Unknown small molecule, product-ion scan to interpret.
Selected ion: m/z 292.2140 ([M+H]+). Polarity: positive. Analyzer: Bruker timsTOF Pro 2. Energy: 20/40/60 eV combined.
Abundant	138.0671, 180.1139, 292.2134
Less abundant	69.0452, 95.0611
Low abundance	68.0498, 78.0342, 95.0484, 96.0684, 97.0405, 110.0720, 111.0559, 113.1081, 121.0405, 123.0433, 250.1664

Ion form [M+H]+; neutral M computed as 292.2140 - 1.0073 = 291.2067.
My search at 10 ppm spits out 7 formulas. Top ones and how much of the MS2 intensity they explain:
C12H26FN5O2 -1.1 ppm, 6%
C15H25N5O +2.8 ppm, 100%
C13H30N3O2P -2.9 ppm, 9%
C14H30ClN3O -3.5 ppm, 3%
C12H29N5OS -8.8 ppm, 6%
Scoring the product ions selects C15H25N5O (mass error +2.8 ppm, RDBE 6).
My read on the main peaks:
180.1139 C9H14N3O+, loss of C6H12N2
138.0671 C6H8N3O+, loss of C9H18N2
121.0405 C6H5N2O+, loss of C9H21N3
95.0611 C5H7N2+, loss of C10H19N3O
69.0452 C3H5N2+, loss of C12H21N3O
The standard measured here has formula C15H25N5O and structure n1c(C)c(NC(=O)N(CCC#N)C(C)C)c(C)n1C(C)C.
